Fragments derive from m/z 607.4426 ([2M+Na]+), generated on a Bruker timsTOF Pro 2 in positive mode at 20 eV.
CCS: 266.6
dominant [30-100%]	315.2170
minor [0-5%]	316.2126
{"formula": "C16H28N4O", "precursor_ion": "C32H56N8NaO2+"}
